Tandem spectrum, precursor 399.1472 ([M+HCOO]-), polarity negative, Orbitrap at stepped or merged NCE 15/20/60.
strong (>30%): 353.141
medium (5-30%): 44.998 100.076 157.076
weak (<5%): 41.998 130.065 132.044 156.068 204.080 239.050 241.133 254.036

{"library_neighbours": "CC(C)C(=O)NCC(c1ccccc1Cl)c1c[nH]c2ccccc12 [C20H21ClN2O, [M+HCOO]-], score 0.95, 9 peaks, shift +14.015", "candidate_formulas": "C19H27FOS2 (+0.7 ppm), C21H23ClN2O (-2.5 ppm), C14H19F5N4O (+3.1 ppm), C14H22F4N4S (-3.2 ppm), C16H25F3O3S (+3.8 ppm); 33 CHNOPSFCl formulas within 5 ppm", "formula": "C21H23ClN2O", "fragments": "353.141 C21H22ClN2O-, 157.076 C10H9N2-, 100.076 C5H10NO-", "neutral_losses": "CH2O2 (formic acid from the adduct) to 353.141", "class": "Indoles", "groups": "amide; benzene ring; indole; aryl chloride", "smiles": "CC(C)CC(=O)NCC(c1ccccc1Cl)c1c[nH]c2ccccc12"}
